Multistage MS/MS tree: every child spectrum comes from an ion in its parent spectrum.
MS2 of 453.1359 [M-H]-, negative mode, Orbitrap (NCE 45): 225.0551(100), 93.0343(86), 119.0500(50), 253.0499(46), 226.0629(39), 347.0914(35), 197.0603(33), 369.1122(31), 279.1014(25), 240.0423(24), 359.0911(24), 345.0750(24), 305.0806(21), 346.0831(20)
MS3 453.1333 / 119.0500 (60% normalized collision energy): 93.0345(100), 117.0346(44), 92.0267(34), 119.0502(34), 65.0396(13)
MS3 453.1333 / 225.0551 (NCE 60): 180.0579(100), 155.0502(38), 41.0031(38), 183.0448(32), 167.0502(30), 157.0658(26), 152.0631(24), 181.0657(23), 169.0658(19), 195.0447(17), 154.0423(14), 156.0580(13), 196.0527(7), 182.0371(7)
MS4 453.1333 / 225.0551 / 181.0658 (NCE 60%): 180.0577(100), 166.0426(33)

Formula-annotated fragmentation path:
C28H21O6-, minus C20H14O5 gives C8H7O-
C28H21O6-, minus C14H12O3 gives C14H9O3-, minus CO2 gives C13H9O-
Q: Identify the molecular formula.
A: C28H22O6
Q: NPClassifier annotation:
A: Shikimates and Phenylpropanoids / Stilbenoids / Oligomeric stibenes
Q: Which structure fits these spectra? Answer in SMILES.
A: Oc1ccc(C=Cc2cc(O)cc3c2C(c2cc(O)cc(O)c2)C(c2ccc(O)cc2)O3)cc1
Q: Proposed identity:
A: Epsilon-viniferin
